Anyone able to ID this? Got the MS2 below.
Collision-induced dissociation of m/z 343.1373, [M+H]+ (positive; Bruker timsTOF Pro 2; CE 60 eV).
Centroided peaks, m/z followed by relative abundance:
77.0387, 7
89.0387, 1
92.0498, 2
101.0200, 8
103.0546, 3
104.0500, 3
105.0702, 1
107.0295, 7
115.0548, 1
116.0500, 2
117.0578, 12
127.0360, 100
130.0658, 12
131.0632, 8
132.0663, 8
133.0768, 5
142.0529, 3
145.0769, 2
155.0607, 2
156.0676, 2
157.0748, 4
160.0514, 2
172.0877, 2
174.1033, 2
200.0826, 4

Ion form [M+H]+; neutral M computed as 343.1373 - 1.0073 = 342.1300.
65 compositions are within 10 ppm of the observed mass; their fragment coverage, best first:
C15H17F3N4O2 -1.0 ppm, 89%
C18H16F2N4O +2.4 ppm, 89%
C8H14F4N10O +3.5 ppm, 87%
No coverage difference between C18H16F2N4O and C15H17F3N4O2 was observed; formula = C18H16F2N4O (+2.4 ppm, RDBE 12).
Fragment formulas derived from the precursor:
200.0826 C11H10N3O+, loss of C7H7F2N
157.0748 C10H9N2+, loss of C8H8F2N2O
127.0360 C7H5F2+, loss of C11H12N4O
107.0295 C7H4F+, loss of C11H13FN4O
77.0387 C6H5+, loss of C12H12F2N4O; phenyl
Identification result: 1-[(2,4-difluorophenyl)methyl]-3-(5-methyl-1-phenyl-1H-pyrazol-3-yl)urea (C18H16F2N4O) with SMILES c1cccc(-n2nc(NC(=O)NCc3ccc(F)cc3F)cc2C)c1.
